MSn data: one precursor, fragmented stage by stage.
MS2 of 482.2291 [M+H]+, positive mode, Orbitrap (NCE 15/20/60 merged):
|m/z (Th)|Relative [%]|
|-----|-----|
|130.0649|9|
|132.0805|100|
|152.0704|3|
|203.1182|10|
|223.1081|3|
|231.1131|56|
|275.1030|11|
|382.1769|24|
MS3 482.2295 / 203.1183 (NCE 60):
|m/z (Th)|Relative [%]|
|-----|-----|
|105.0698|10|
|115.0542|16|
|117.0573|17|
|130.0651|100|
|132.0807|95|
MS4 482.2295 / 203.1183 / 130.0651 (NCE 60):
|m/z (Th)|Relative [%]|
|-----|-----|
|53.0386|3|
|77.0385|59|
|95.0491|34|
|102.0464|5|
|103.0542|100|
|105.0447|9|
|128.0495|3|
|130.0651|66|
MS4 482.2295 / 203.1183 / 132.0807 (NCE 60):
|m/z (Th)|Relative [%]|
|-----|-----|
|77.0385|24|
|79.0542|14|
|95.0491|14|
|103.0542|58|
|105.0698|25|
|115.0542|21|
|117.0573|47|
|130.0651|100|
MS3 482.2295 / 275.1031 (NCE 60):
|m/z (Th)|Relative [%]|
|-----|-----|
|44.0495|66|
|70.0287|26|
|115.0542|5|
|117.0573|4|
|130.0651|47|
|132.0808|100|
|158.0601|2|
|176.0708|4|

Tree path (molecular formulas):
C26H32N3O6+, minus C14H17NO5 gives C12H15N2O+, minus C3H7NO gives C9H8N+
C26H32N3O6+, minus C14H17NO5 gives C12H15N2O+, minus C3H5NO gives C9H10N+
C26H32N3O6+, minus C12H17NO2 gives C14H15N2O4+
{"formula": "C26H31N3O6", "class": "Amino acids, peptides, and analogues", "smiles": "CC(NC(=O)C1Cc2ccccc2CN1C(=O)OC(C)(C)C)C(=O)Nc1ccc2c(c1)OCCO2"}
